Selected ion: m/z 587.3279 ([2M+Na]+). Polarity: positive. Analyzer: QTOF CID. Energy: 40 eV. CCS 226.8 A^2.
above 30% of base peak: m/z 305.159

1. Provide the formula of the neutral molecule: C13H22N4O3
2. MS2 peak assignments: 305.159 C13H22N4NaO3+
